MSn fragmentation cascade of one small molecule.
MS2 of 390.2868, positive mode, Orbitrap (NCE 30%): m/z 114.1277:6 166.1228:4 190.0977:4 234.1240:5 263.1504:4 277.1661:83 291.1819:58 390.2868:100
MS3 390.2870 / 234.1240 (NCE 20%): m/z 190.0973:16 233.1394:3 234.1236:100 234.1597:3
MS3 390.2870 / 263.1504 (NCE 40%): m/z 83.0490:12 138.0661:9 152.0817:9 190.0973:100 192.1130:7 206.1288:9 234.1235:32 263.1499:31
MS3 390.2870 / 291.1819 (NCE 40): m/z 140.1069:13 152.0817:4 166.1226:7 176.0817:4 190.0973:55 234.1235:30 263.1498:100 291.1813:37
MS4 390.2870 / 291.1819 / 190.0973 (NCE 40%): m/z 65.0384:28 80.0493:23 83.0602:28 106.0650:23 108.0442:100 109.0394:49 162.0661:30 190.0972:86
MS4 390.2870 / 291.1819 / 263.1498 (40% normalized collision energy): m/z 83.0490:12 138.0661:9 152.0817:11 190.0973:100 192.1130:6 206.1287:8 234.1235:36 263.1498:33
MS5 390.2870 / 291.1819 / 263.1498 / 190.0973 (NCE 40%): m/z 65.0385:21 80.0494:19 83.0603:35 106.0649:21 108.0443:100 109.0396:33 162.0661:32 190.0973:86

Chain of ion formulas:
C21H36N5O2+, minus C9H20N2 gives C12H16N3O2+
C21H36N5O2+, minus C8H17N gives C13H19N4O2+
C21H36N5O2+, minus C6H13N gives C15H23N4O2+, minus C5H11NO gives C10H12N3O+
C21H36N5O2+, minus C6H13N gives C15H23N4O2+, minus C2H4 gives C13H19N4O2+, minus C3H7NO gives C10H12N3O+
Q: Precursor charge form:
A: [M+H]+
Q: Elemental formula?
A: C21H35N5O2
Q: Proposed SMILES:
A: COc1nccc(N2CCC(CC(=O)NCCCN3CCC(C)CC3)CC2)n1
Q: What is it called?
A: 2-[1-(2-METHOXYPYRIMIDIN-4-YL)PIPERIDIN-4-YL]-N-[3-(4-METHYLPIPERIDIN-1-YL)PROPYL]ACETAMIDE
